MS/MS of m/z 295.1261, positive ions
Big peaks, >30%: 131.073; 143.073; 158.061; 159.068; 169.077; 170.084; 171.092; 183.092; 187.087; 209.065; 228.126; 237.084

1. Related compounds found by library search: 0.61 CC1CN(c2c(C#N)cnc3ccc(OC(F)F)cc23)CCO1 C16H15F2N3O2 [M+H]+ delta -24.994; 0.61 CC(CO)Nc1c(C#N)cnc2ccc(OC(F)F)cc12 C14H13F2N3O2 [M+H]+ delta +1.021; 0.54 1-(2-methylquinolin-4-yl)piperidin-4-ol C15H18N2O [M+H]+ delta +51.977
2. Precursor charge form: [M+H]+
3. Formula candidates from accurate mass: C12H17F3N2O3 (-1.0 ppm), C16H20FO2P (+1.1 ppm), C10H22N4O2S2 (+1.4 ppm), C15H16F2N2O2 (+2.9 ppm); 31 CHNOPSFCl formulas within 10 ppm
4. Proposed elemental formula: C15H16F2N2O2
5. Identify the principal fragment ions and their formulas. 237.084 C12H11F2N2O+; 228.126 C14H16N2O+; 183.092 C12H11N2+; 170.084 C11H10N2+; 159.068 C10H9NO+
6. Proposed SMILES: Cc1cc(N2CCC(O)C2)c2cc(OC(F)F)ccc2n1
7. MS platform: Bruker timsTOF Pro 2
8. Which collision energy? 60 eV
9. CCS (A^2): 164.3
